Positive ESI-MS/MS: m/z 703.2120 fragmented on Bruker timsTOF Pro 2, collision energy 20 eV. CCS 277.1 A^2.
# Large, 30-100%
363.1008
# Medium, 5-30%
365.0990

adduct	[2M+Na]+
formula	C16H16N6OS
fragments	363.1008 C16H16N6NaOS+
